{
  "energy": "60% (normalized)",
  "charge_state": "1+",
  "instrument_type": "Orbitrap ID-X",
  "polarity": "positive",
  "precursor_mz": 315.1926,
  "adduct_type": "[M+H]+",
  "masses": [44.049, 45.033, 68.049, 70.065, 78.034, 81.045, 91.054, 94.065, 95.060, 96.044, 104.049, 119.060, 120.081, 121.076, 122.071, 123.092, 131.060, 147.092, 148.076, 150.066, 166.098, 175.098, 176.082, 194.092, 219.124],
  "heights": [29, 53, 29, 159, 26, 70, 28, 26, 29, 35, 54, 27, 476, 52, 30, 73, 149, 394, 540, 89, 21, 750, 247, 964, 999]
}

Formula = C16H22N6O
Smiles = Cc1cc(C)n(CCNC(=O)c2ccc(N3CCCC3)nn2)n1
